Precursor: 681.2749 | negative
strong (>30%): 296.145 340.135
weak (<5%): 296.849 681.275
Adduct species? [2M-H]-. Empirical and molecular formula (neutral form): C15H23N3O4S. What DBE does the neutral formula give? 6. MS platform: Bruker timsTOF Pro 2. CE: stepped 20/40/60 eV. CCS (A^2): 245.9.
